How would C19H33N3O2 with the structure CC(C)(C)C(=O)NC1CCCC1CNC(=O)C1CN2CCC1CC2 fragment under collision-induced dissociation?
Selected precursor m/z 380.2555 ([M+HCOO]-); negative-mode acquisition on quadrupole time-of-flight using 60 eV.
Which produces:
334.2500,32 "C19H32N3O2-"
233.1686,5
197.1659,100 "C11H21N2O-"
163.1006,2 "C10H13NO-"
153.1031,69 "C8H13N2O-"
100.0760,23 "C5H10NO-"
